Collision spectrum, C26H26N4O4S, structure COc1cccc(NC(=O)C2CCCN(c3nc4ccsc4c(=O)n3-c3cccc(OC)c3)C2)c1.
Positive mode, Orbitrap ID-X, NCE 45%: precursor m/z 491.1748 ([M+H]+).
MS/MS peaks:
medium, 5-30%	94.065; 151.980; 162.055; 176.071; 200.107; 215.118; 218.118; 243.113; 340.111; 350.096
tall, above 30% of base peak	163.032; 191.064; 219.059; 257.038; 275.048; 368.106
